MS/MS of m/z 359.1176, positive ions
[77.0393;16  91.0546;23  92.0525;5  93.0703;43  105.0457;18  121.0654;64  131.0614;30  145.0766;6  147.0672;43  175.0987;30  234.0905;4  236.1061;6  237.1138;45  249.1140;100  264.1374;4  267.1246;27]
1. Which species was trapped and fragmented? [M+H]+
2. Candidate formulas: C17H18N4O3S (+1.0 ppm), C14H22ClF3N2OS (+2.7 ppm), C10H23N4O6PS (+7.6 ppm); 103 CHNOPSFCl formulas within 10 ppm
3. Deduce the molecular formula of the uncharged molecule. C17H18N4O3S
4. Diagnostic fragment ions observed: 91.0546 = benzyl/tropylium, 77.0393 = phenyl
5. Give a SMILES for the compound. CCn1c(-c2ccccn2)nnc1S(=O)(=O)Cc1ccc(CO)cc1
6. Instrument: Bruker timsTOF Pro 2
7. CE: 40 eV
8. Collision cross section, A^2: 176.8
